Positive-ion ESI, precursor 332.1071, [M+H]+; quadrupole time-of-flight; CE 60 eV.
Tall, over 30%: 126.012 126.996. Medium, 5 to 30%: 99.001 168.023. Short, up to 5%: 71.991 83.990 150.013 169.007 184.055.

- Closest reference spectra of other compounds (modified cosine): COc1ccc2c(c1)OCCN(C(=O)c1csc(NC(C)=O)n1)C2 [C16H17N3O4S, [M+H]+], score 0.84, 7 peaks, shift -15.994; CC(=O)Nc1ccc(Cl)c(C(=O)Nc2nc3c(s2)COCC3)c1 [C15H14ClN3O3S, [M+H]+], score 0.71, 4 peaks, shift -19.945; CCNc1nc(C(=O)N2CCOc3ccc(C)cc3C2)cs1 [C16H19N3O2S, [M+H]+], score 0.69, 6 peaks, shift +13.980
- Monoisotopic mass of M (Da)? 331.0991
- Candidate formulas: C10H23Cl2N5OS (-0.6 ppm), C16H17N3O3S (+2.3 ppm), C13H24ClF2NS2 (-2.6 ppm), C14H14FN7S (-5.2 ppm), C11H21ClF2N3O2P (-9.0 ppm); 67 CHNOPSFCl formulas within 10 ppm
- Determine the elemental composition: C16H17N3O3S
- Assigned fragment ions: 168.023 C6H6N3OS+; 126.996 C4H3N2OS+; 126.012 C4H4N3S+; 99.001 C3H3N2S+; 83.990 C3H2NS+
- Single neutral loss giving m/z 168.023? C10H12O2
- SMILES: CC(=O)Nc1nc(C(=O)N2Cc3ccccc3OCC2C)cs1
- Proposed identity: N-[4-(3-methyl-2,3,4,5-tetrahydro-1,4-benzoxazepine-4-carbonyl)-1,3-thiazol-2-yl]acetamide
